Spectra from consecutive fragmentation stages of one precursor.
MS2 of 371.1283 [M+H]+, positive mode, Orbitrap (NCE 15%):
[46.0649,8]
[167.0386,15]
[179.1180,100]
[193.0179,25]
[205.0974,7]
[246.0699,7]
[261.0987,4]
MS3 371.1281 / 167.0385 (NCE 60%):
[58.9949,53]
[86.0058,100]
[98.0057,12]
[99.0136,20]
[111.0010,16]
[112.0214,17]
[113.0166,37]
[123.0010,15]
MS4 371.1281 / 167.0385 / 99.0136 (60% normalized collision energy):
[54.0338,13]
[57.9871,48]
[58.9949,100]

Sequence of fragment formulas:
C17H19N6O2S+, minus C11H12N2O2 gives C6H7N4S+
1. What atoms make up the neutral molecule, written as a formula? C17H18N6O2S
2. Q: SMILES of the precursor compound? c1ccc(CC(=O)N(C)C)c(NC(=O)Nc2cn[nH]c2-c2nccs2)c1
3. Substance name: N,N-dimethyl-2-[2-({[3-(1,3-thiazol-2-yl)-1H-pyrazol-4-yl]carbamoyl}amino)phenyl]acetamide
